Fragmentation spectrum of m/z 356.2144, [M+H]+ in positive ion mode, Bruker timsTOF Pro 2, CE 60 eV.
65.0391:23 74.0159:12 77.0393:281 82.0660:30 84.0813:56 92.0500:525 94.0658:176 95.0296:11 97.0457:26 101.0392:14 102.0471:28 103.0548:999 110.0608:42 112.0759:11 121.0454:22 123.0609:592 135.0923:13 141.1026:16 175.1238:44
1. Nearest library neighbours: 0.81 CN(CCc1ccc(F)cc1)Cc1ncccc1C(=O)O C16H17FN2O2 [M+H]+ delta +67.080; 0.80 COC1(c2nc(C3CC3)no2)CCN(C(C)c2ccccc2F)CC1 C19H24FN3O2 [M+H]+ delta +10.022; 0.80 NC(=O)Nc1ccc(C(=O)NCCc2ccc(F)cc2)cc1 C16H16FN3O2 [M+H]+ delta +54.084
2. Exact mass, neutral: 355.2060
3. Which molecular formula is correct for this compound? C21H26FN3O
4. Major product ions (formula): 123.0609 C8H8F+, 92.0500 C6H6N+, 84.0813 C5H10N+
5. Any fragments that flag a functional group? 84.0813 = tetrahydropyridinium (piperidine type)
6. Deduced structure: c1cc(F)ccc1C(C)N(C)C(=O)C1CCCN(Cc2cccnc2)C1
7. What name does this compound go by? N-[1-(4-fluorophenyl)ethyl]-N-methyl-1-[(pyridin-3-yl)methyl]piperidine-3-carboxamide
